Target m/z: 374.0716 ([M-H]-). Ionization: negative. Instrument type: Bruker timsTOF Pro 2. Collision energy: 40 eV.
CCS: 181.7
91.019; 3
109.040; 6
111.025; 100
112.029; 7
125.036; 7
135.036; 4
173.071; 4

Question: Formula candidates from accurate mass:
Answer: C18H15ClFN3O3 (+0.7 ppm), C17H7F2N9 (-1.0 ppm), C19H10FN5O3 (+5.6 ppm); 138 CHNOPSFCl formulas within 10 ppm
Question: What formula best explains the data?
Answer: C18H15ClFN3O3
Question: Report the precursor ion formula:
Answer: C18H14ClFN3O3-
Question: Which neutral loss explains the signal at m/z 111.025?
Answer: C12H10ClN3O2
Question: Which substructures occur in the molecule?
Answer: amide; benzene ring; aryl fluoride; aryl chloride
Question: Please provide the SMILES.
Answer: CCC(Oc1ccccc1F)C(=O)Nc1nonc1-c1ccc(Cl)cc1
Question: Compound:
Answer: N-[4-(4-chlorophenyl)-1,2,5-oxadiazol-3-yl]-2-(2-fluorophenoxy)butanamide
